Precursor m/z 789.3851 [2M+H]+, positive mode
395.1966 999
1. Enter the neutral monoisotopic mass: 394.1893
2. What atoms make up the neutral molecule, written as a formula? C23H26N2O4
3. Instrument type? Bruker timsTOF Pro 2
4. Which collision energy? 20 eV
5. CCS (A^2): 281.2
